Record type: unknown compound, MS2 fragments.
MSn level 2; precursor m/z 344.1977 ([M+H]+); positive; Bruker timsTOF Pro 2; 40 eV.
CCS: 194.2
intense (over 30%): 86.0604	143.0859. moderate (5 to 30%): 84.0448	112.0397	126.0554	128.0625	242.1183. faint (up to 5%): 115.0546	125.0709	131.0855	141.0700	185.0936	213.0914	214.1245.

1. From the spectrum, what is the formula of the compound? C19H25N3O3
2. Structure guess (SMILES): CC(=O)NCCNC(=O)CCC(=O)N1CC=C(c2ccccc2)CC1
3. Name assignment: N-(2-acetamidoethyl)-4-oxo-4-(4-phenyl-1,2,3,6-tetrahydropyridin-1-yl)butanamide
